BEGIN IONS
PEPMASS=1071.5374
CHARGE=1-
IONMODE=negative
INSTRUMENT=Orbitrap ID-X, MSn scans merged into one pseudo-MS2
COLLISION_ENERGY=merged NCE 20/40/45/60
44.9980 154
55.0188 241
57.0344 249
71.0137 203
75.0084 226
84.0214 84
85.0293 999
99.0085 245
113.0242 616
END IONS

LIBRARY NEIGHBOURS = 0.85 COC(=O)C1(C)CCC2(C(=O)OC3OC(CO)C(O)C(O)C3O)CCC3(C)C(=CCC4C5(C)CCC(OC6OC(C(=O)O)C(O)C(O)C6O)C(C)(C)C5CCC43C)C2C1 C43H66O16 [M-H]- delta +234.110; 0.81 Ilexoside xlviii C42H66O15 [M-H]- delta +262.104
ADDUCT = [M-H]-
FORMULA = C53H84O22
DIAGNOSTIC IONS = 113.0242 = hexuronic-acid or hexose ring fragment
RDBE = 12
CLASS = Lipids and lipid-like molecules > Prenol lipids > Terpene glycosides
SMILES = CC1OC(OC2C(O)COC(OC3C(OC4CCC5(C)C(CCC6(C)C5CC=C5C7CC(C)(C)CCC7(C(=O)OC7OC(CO)C(O)C(O)C7O)CCC56C)C4(C)C)OC(C(=O)O)C(O)C3O)C2O)C(O)C(O)C1O
